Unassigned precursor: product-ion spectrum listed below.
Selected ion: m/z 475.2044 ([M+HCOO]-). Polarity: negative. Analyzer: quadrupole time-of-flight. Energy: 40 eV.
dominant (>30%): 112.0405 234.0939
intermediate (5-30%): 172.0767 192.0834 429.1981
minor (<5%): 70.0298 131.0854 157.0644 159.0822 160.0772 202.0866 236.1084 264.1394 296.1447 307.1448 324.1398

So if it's [M+HCOO]-, the molecule itself is 475.2044 - 44.9982 = 430.2062 Da.
Elemental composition C27H27FN2O2 (+1.3 ppm, RDBE 15), picked from 129 formulas within 10 ppm.
Going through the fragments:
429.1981 C27H26FN2O2-, loss of formic acid from the adduct (CH2O2)
264.1394 C18H18NO-, loss of C10H10FNO3
234.0939 C13H13FNO2-, loss of C15H15NO2
202.0866 C12H12NO2-, loss of C16H16FNO2
192.0834 C11H11FNO-, loss of C17H17NO3
172.0767 C11H10NO-, loss of C17H18FNO3
112.0405 C5H6NO2-, loss of C23H22FNO2
Cleavage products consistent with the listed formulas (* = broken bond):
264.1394 *C1CCC(=O)N(Cc2ccccc2)C1c1ccccc1
234.0939 *C(=O)CCC(*)C(=O)NCCc1ccc(F)cc1
202.0866 *C(=O)C1CCC(=O)N(*)C1c1ccccc1
192.0834 *CC(*)C(=O)NCCc1ccc(F)cc1
So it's O=C(NCCc1ccc(F)cc1)C1CCC(=O)N(Cc2ccccc2)C1c1ccccc1, which fits C27H27FN2O2.
The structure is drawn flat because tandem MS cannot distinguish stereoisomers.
